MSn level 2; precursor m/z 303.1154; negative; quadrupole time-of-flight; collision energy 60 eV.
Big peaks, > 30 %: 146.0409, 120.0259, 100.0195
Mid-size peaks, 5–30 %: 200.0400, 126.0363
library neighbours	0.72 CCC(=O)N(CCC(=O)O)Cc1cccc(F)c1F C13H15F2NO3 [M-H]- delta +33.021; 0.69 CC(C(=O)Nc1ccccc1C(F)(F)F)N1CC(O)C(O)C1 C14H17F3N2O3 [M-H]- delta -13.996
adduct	[M-H]-
neutral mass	304.1223
candidate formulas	C16H17FN2O3 (+1.2 ppm), C13H22Cl2N4 (+1.7 ppm), C10H23Cl2FN4O (-2.0 ppm), C9H14F2N8O2 (+6.2 ppm), C12H23ClF2O4 (-8.6 ppm); 45 CHNOPSFCl formulas within 10 ppm
formula	C16H17FN2O3
smiles	CC(C)CC(NC(=O)c1ccc(F)c2ccncc12)C(=O)O
